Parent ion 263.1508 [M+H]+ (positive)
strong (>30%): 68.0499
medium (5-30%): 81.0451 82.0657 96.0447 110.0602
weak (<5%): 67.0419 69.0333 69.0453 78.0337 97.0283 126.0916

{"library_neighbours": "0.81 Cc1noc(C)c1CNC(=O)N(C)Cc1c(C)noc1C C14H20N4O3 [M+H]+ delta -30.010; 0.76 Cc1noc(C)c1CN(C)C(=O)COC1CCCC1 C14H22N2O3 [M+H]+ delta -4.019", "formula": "C13H18N4O2", "smiles": "Cc1noc(C)c1CC(=O)NC(C)Cn1cccn1", "instrument": "Bruker timsTOF Pro 2", "collision_energy": "60 eV", "ccs": "160.6"}
